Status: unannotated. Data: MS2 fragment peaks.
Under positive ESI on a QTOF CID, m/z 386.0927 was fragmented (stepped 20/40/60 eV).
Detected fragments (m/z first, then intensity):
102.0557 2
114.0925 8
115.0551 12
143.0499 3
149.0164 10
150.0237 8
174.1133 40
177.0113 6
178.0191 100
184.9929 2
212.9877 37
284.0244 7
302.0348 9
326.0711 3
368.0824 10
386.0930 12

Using [M+H]+, the arithmetic 386.0927 - 1.0073 gives 385.0854 Da for M.
We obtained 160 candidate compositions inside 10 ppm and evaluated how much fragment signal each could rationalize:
C16H13FN7O2P +0.5 ppm, 97%
C18H21Cl2NO4 +1.7 ppm, 100%
C15H20N3O5PS -1.8 ppm, 94%
C17H21ClNO5P +2.2 ppm, 100%
Tied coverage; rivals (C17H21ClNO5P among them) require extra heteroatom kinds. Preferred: C18H21Cl2NO4, +1.7 ppm, RDBE 8.
Proposed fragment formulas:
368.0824 C18H20Cl2NO3+, loss of water (H2O)
212.9877 C10H7Cl2O+, loss of C8H15NO3
174.1133 C8H16NO3+, loss of C10H6Cl2O
149.0164 C9H6Cl+, loss of C9H16ClNO4
115.0551 C9H7+, loss of C9H15Cl2NO4
Each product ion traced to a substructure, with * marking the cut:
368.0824 *C(=O)CCN(C(=O)C1CC1c1ccc(Cl)cc1Cl)C1CCOCC1
212.9877 *C(=O)C1CC1c1ccc(Cl)cc1Cl
174.1133 *N(CCC(=O)O)C1CCOCC1
Record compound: 3-{1-[2-(2,4-dichlorophenyl)cyclopropyl]-N-(oxan-4-yl)formamido}propanoic acid [C18H21Cl2NO4] O=C(O)CCN(C(=O)C1CC1c1ccc(Cl)cc1Cl)C1CCOCC1
